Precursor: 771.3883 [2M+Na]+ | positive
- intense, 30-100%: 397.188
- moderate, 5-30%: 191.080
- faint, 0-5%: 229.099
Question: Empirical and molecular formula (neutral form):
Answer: C16H30N4O4S
Question: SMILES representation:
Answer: C1CCN(CC(C)NC(=O)N2CCC(N(CC)S(C)(=O)=O)CC2)C1=O
Question: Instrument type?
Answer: Bruker timsTOF Pro 2
Question: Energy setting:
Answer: stepped 20/40/60 eV
Question: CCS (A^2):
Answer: 264.2
